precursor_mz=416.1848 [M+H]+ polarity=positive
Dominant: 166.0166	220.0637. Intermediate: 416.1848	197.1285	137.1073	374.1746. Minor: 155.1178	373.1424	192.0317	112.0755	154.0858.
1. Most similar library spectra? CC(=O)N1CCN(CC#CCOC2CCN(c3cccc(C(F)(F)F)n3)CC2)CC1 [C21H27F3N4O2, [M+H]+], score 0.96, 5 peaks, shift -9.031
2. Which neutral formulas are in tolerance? C21H26ClN5O2 (+0.1 ppm), C16H31F2N3O3S2 (+0.1 ppm), C19H27F6NS (+1.6 ppm), C24H24F3NO2 (+3.9 ppm), C19H31ClN3O3P (-3.9 ppm); 59 CHNOPSFCl formulas within 5 ppm
3. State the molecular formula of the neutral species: C21H26ClN5O2
4. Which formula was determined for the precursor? C21H27ClN5O2+
5. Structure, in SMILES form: CC(=O)N1CCN(CC#CCOC2CCN(c3ncc(C#N)cc3Cl)CC2)CC1
6. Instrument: Orbitrap ID-X
7. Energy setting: NCE 30%
